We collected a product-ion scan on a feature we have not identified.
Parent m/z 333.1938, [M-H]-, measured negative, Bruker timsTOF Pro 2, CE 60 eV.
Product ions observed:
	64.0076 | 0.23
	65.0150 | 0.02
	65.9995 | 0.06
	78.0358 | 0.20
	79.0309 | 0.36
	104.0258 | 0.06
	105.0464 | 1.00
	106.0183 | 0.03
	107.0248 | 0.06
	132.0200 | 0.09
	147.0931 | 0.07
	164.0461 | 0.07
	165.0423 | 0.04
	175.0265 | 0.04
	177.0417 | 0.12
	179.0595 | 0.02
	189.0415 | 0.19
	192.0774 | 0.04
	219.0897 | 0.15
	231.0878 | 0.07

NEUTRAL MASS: 334.2005
FORMULA: C17H26N4O3
SMILES: CCC1(CC)C(Nc2c(C#N)c(=O)n(C)c(=O)n2C)C(C)C1OC
